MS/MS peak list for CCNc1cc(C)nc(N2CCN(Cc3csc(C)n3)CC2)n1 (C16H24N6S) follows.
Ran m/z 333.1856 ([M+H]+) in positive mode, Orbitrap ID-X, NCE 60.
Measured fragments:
mz,intensity
205.1444,11
179.1288,100
177.1133,4
153.1131,5
151.0974,13
112.0211,20
70.9947,9
66.0336,4
